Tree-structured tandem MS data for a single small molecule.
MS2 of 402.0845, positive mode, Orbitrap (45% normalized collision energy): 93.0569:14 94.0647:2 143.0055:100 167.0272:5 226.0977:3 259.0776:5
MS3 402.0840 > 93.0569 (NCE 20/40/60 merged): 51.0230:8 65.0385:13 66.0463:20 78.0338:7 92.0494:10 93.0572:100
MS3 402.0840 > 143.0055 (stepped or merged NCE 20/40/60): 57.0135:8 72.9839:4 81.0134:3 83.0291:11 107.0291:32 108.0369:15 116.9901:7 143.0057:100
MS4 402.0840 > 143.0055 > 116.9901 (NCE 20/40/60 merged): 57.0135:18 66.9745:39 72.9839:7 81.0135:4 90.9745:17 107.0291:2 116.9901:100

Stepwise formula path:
C20H18ClFN3OS+ -(C14H11ClFN2OS)-> C6H7N+
C20H18ClFN3OS+ -(C13H13N3OS)-> C7H5ClF+ -(C2H2)-> C5H3ClF+
Ion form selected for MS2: [M+H]+
Candidate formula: C20H17ClFN3OS
Any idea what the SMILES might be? O=c1nc(SCc2c(F)cccc2Cl)c2c(n1Cc1ccccn1)CCC2
